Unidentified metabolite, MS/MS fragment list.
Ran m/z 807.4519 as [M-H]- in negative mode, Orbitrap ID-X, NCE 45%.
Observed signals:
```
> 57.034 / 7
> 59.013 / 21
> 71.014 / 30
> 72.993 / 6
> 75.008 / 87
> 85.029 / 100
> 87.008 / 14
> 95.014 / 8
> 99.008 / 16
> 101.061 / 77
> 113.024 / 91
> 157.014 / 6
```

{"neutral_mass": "808.4609", "diagnostic_ions": "113.024 = hexuronic-acid or hexose ring fragment, 59.013 = acetate or sugar cross-ring ion", "formula": "C43H68O14", "rdbe": "10", "np_class": "Terpenoids / Triterpenoids / Oleanane triterpenoids", "groups": "carboxylic acid; ester; alcohol; glycoside", "name": "Gymnemic acid II", "smiles": "CCC(C)C(=O)OC1C(O)C2(COC(C)=O)C(O)CC3(C)C(=CCC4C5(C)CCC(OC6OC(C(=O)O)C(O)C(O)C6O)C(C)(CO)C5CCC43C)C2CC1(C)C"}
